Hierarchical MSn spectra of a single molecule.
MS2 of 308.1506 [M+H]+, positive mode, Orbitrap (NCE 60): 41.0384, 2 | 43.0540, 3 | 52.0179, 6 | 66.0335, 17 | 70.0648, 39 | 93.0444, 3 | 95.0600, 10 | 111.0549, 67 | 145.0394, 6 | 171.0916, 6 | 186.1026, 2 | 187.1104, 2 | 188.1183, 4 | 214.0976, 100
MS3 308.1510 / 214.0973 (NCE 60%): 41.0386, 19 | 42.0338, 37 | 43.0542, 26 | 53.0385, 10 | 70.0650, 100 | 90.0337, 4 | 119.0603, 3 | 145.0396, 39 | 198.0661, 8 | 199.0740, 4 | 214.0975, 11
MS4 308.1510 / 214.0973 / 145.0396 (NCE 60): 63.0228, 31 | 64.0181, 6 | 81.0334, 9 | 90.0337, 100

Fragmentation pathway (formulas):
C17H18N5O+, minus C5H6N2 gives C12H12N3O+
Formula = C17H17N5O
Smiles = Cc1cnc(C(=O)Nc2cccc(-c3nc(C)c(C)[nH]3)c2)cn1
